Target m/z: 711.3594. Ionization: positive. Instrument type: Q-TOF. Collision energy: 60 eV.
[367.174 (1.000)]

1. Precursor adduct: [2M+Na]+
2. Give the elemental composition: C18H24N4O3
